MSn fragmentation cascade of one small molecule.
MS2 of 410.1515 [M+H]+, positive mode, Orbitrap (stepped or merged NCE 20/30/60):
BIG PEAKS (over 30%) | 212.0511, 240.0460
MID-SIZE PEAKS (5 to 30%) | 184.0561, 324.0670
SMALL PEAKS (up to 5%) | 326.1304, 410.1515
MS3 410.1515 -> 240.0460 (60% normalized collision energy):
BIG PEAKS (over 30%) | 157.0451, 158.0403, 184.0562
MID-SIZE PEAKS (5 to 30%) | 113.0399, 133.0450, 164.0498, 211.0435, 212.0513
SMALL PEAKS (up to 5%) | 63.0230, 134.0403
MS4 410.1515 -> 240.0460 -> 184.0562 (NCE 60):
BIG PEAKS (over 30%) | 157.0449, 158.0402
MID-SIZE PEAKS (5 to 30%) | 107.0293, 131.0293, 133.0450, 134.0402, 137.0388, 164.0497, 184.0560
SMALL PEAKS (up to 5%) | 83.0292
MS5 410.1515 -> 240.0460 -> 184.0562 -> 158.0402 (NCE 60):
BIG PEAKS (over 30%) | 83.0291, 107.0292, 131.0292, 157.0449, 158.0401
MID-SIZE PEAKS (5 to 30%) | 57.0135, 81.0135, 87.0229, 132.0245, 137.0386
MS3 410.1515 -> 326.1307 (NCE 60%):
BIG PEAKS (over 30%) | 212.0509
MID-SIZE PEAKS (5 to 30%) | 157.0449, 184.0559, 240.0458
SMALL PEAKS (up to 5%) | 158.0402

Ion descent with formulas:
C22H21FN3O4+ -(C8H14N2O2)-> C14H7FNO2+ -(C2O2)-> C12H7FN+ -(C2H2)-> C10H5FN+
C22H21FN3O4+ -(C4H4O2)-> C18H17FN3O2+
- Top-ranked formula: C22H20FN3O4
- Top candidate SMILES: O=C(c1ccc(-c2nc3ccc(F)cc3o2)cc1)N1CCN(C(=O)C2(O)CC2)CC1
